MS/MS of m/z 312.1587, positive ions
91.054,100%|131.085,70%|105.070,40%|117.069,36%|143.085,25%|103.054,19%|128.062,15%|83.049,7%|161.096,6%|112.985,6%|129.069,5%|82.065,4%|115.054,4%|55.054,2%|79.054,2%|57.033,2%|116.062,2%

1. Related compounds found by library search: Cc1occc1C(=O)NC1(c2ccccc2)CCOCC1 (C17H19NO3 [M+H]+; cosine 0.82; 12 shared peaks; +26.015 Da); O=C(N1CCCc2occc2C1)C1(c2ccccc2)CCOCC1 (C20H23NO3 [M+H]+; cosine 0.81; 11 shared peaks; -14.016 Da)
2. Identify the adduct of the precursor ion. [M+H-H2O]+
3. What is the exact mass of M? 329.1627
4. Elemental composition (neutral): C19H23NO4
5. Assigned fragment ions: 143.085 C11H11+, 131.085 C10H11+, 117.069 C9H9+, 105.070 C8H9+, 91.054 C7H7+
6. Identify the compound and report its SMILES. Cc1ccc(C(O)CNC(=O)C2(c3ccccc3)CCOCC2)o1
7. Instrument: Orbitrap ID-X
8. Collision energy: NCE 60%
